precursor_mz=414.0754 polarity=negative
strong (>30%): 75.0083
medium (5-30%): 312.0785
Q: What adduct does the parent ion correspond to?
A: [M-H]-
Q: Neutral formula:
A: C21H18ClNO6
Q: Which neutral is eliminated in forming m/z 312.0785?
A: C3H2O4
Q: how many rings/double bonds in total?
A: 13
Q: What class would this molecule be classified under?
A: Benzoylindoles
Q: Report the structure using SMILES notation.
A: COc1ccc2c(c1)c(CC(=O)OCC(=O)O)c(C)n2C(=O)c1ccc(Cl)cc1
Q: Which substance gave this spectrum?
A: acemetacin
Q: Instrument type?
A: Orbitrap ID-X
Q: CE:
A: NCE 20
